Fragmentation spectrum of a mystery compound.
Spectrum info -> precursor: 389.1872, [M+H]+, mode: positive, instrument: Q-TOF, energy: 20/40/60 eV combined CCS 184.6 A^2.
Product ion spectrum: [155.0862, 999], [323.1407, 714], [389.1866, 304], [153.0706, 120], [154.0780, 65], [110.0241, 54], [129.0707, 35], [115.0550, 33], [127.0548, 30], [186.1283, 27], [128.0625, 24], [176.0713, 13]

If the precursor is [M+H]+, then M = 389.1872 - 1.0073 = 388.1799 Da.
Formula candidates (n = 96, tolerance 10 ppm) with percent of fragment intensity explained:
C17H24N8OS +1.4 ppm, 97%
C15H26FN6O3P +2.9 ppm, 100%
C24H24N2O3 +3.2 ppm, 100%
C22H26F2N2S +3.7 ppm, 97%
Tied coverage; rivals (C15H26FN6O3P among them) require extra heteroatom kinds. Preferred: C24H24N2O3, +3.2 ppm, RDBE 14.
Fragment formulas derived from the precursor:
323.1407 C19H19N2O3+, loss of C5H6
155.0862 C12H11+, loss of C12H14N2O3
154.0780 C12H10+, loss of C12H15N2O3
153.0706 C12H9+, loss of C12H16N2O3
129.0707 C10H9+, loss of C14H16N2O3
127.0548 C10H7+, loss of C14H18N2O3
110.0241 C5H4NO2+, loss of C19H21NO
Substructures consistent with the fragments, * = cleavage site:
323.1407 *C1C(=O)N(CC(=O)N(C)CCc2cccc3ccccc23)C(=O)C1*
155.0862 *CCc1cccc2ccccc12
154.0780 *CCc1cccc2ccccc12
153.0706 *CCc1cccc2ccccc12
The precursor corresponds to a C24H24N2O3 species with structure CN(CCc1cccc2ccccc12)C(=O)CN1C(=O)C2C3C=CC(C3)C2C1=O.
